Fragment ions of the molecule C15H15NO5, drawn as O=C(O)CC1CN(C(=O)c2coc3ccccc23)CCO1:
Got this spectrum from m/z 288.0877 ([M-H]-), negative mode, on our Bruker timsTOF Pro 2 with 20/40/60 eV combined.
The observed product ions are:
117.0346 872
133.0301 211
144.0457 44
156.0577 32
157.0664 126
161.0245 348
170.0610 56
186.0924 50
198.0568 111
199.0642 432
200.0718 140
204.0676 138
214.0874 165
226.0871 38
244.0979 999
288.0877 424
Collision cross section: 168.5
